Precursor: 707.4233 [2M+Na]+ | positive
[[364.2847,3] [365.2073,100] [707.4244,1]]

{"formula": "C18H26N6O", "instrument": "Bruker timsTOF Pro 2", "collision_energy": "20 eV", "ccs": "268.4"}
